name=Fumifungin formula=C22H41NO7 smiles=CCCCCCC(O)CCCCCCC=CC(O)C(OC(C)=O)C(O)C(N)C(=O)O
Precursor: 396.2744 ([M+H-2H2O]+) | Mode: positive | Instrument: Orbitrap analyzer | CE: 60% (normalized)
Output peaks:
55.0540 63 C4H7+
60.0442 100 C2H6NO+
67.0540 73 C5H7+
69.0696 45 C5H9+
74.0233 40 C2H4NO2+
79.0539 45 C6H7+
81.0696 59 C6H9+
95.0852 42 C7H11+
